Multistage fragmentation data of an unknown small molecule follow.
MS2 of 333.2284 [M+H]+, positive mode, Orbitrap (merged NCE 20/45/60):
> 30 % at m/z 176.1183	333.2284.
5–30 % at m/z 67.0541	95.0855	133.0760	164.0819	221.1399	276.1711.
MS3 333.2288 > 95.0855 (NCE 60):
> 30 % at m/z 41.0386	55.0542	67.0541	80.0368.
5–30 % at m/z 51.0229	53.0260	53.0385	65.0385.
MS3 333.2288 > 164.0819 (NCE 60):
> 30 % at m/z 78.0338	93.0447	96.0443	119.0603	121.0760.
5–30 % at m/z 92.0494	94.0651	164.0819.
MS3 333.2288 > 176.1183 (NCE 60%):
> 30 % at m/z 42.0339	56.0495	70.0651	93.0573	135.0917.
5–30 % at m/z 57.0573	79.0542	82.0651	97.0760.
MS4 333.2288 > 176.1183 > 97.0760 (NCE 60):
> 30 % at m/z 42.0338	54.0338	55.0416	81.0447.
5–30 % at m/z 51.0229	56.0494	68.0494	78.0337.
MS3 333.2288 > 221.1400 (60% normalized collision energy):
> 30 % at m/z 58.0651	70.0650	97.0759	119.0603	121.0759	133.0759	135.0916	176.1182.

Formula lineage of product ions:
C18H29N4O2+ -(C11H18N4O2)-> C7H11+
C18H29N4O2+ -(C10H19NO)-> C8H10N3O+
C18H29N4O2+ -(C8H15NO2)-> C10H14N3+ -(C5H5N)-> C5H9N2+
C18H29N4O2+ -(C7H12O)-> C11H17N4O+
1. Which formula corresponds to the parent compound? C18H28N4O2
2. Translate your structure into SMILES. c1(C(=O)NCC2(C)CCCCO2)cccc(N2CCN(C)CC2)n1
